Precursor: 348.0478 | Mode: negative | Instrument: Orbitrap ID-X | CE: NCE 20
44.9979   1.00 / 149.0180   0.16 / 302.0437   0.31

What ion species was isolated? [M+HCOO]-
What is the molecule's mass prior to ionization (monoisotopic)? 303.0500
Candidate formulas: C13H15ClFNO2S (0.0 ppm), C12H15FNO3PS (+0.6 ppm), C14H13N3OS2 (-1.3 ppm), C9H5F4N7O (+1.4 ppm); 29 CHNOPSFCl formulas within 5 ppm
What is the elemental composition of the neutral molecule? C14H13N3OS2
Product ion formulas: 302.0437 C14H12N3OS2-; 149.0180 C7H5N2S-
What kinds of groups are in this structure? amide; thiophene; pyrazole
Candidate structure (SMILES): O=C(NCCn1ccc(-c2ccsc2)n1)c1ccsc1
